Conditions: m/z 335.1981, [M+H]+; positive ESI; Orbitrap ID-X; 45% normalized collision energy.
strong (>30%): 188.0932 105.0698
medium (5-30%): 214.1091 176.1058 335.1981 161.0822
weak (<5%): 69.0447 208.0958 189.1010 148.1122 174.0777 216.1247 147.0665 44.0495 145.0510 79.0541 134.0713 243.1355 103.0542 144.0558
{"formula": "C19H22N6", "smiles": "c1c(N2CCN(CCc3ccccc3)CC2)ncnc1-n1ccnc1"}
